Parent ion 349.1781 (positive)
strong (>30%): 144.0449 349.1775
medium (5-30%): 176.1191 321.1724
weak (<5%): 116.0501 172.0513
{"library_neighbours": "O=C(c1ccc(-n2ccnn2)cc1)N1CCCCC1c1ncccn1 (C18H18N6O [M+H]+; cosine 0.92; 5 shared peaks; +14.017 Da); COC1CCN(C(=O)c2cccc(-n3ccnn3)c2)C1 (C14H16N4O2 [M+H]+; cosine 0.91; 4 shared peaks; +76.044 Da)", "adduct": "[M+H]+", "formula": "C19H20N6O", "precursor_ion": "C19H21N6O+", "fragments": "176.1191 C10H14N3+; 172.0513 C9H6N3O+", "groups": "amide, benzene ring, pyridine, pyrrolidine", "smiles": "CN(C(=O)c1ccc(-n2ccnn2)cc1)c1cccnc1N1CCCC1", "instrument": "Bruker timsTOF Pro 2", "collision_energy": "20 eV", "ccs": "188.5"}
